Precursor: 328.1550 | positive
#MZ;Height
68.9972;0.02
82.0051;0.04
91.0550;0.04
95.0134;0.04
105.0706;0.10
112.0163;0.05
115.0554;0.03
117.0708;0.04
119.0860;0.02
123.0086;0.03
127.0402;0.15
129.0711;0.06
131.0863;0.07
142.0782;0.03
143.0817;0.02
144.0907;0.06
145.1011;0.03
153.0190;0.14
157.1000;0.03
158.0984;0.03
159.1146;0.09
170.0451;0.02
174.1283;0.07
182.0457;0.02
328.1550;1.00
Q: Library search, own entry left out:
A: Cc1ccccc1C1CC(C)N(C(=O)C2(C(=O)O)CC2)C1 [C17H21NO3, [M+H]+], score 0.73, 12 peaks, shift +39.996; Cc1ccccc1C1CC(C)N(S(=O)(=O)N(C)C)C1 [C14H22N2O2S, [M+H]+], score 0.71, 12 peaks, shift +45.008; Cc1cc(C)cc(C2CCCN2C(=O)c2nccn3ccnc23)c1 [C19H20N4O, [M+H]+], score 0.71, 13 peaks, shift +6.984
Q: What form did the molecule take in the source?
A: [M+H]+
Q: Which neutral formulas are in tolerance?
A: C19H21NO4 (+2.0 ppm), C11H25N3O6S (+4.0 ppm), C13H30NO2PS2 (+6.6 ppm), C12H18FN7O3 (+6.7 ppm), C12H26NO7P (+9.3 ppm); 38 CHNOPSFCl formulas within 10 ppm
Q: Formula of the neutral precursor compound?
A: C19H21NO4
Q: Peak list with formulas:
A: 153.0190 C7H5O4+, 127.0402 C6H7O3+, 105.0706 C8H9+
Q: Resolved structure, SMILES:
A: COc1coc(C(=O)N2CCC(C)(c3ccc(C)cc3)C2)cc1=O
Q: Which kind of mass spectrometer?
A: Bruker timsTOF Pro 2
Q: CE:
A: 20/40/60 eV combined
Q: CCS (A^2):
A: 182.8
